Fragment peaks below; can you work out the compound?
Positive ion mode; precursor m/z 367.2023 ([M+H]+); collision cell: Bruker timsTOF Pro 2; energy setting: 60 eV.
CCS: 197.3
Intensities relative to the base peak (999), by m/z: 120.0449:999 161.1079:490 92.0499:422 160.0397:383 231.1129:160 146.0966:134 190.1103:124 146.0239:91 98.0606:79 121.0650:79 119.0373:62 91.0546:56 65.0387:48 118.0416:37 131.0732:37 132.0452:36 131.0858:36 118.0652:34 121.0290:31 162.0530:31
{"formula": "C22H26N2O3", "smiles": "c1(C(=O)N2CCCC2)ccc(NC(=O)CCCOc2ccc(C)cc2)cc1"}
